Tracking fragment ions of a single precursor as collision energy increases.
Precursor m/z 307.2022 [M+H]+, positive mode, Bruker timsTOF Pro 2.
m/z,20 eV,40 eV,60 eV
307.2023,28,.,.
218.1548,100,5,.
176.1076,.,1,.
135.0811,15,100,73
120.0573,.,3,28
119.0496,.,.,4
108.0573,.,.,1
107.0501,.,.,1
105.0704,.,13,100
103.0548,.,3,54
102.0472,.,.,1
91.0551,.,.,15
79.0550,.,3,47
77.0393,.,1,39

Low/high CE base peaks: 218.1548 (C14H20NO+) / 105.0704 (C8H9+).
FRAGMENTS: 218.1548 C14H20NO+; 135.0811 C9H11O+; 120.0573 C8H8O+; 105.0704 C8H9+; 103.0548 C8H7+; 91.0551 C7H7+; 79.0550 C6H7+; 77.0393 C6H5+
FORMULA: C17H26N2O3
SMILES: COc1ccc(CCN2CCC(N(C)CC(=O)O)CC2)cc1
